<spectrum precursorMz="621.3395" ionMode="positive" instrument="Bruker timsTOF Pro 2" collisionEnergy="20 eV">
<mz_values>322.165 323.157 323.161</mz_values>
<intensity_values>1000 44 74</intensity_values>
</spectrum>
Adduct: [2M+Na]+
Neutral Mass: 299.1746
Formula: C16H21N5O
